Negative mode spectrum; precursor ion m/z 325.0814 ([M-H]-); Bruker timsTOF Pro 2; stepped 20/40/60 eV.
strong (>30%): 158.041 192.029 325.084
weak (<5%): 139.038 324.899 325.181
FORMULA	C18H15FN2OS
PRECURSOR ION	C18H14FN2OS-
SMILES	Cc1sc(CNC(=O)c2ccccc2)nc1-c1ccc(F)cc1
